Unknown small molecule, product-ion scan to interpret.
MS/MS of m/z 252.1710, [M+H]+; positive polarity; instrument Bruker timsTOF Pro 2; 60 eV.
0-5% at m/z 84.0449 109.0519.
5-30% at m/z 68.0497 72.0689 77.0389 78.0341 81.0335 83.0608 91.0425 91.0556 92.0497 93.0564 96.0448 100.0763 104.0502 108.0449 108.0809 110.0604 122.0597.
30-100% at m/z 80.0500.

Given [M+H]+, one obtains M = 252.1710 - 1.0073 = 251.1637 Da.
Considering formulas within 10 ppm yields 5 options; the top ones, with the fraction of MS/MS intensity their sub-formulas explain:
C13H21N3O2 +1.4 ppm, 100%
C10H22FN3O3 -3.2 ppm, 10%
C8H22ClN7 +4.8 ppm, 9%
Preferred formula C13H21N3O2 -- +1.4 ppm, RDBE 5, strongest fragment support.
So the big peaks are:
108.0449 C6H6NO+, loss of C7H16N2O
81.0335 C5H5O+, loss of C8H17N3O
80.0500 C5H6N+, loss of C8H16N2O2
78.0341 C5H4N+, loss of C8H18N2O2
77.0389 C6H5+, loss of C7H17N3O2
Rough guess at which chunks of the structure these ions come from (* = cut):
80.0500 *c1cccc(*)n1
78.0341 *c1cccc(*)n1
The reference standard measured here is (3S,4S)-4-{[(6-ethoxypyridin-2-yl)methyl](methyl)amino}pyrrolidin-3-ol, C13H21N3O2, C1NCC(N(C)Cc2cccc(OCC)n2)C1O.
